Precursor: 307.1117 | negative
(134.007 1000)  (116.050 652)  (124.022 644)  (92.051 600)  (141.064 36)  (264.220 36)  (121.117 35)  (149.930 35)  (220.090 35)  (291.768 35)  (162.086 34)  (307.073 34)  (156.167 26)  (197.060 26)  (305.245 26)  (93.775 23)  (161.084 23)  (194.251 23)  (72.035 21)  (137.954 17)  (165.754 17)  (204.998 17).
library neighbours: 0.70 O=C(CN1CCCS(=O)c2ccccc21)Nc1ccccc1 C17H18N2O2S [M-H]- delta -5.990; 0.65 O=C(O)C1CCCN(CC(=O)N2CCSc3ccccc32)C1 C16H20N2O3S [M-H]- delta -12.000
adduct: [M-H]-
formula: C15H20N2O3S
rdbe: 7
groups: carboxylic acid; amide; secondary amine; thioether; benzene ring
smiles: c12ccccc1SCCN2C(=O)CNC(CCC)C(=O)O
instrument: Bruker timsTOF Pro 2
collision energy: 60 eV
ccs: 253.2
